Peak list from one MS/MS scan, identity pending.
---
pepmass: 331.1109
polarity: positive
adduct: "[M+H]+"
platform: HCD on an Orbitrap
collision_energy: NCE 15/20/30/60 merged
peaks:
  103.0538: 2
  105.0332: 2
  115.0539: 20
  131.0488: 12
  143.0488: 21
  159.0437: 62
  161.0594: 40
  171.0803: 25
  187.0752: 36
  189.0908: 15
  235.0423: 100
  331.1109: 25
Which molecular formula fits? C17H18N2O3S. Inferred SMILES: CCOc1ccc(S(=O)(=O)n2ccnc2CC)c2ccccc12.
